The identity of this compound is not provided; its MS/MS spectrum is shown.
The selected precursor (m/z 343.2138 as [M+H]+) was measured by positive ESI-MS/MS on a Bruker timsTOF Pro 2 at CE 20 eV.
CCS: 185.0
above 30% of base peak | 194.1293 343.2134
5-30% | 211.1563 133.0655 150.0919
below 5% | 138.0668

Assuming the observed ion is [M+H]+, M is 343.2138 - 1.0073 = 342.2065 Da.
Elemental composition C19H26N4O2 (+2.8 ppm, RDBE 9), picked from 33 formulas within 10 ppm.
Working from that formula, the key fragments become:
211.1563 C10H19N4O+, loss of C9H8O
194.1293 C10H16N3O+, loss of C9H11NO
150.0919 C9H12NO+, loss of C10H15N3O
133.0655 C9H9O+, loss of C10H18N4O
Annotated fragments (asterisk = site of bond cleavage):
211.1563 *NC(=O)Nc1cnn(CC(C)C)c1CC
194.1293 *C(=O)Nc1cnn(CC(C)C)c1CC
150.0919 *NC1c2ccccc2CC1O
133.0655 *C1c2ccccc2CC1O
Here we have 3-[5-ethyl-1-(2-methylpropyl)-1H-pyrazol-4-yl]-1-(2-hydroxy-2,3-dihydro-1H-inden-1-yl)urea, C19H26N4O2, whose SMILES is CCc1c(NC(=O)NC2c3ccccc3CC2O)cnn1CC(C)C.
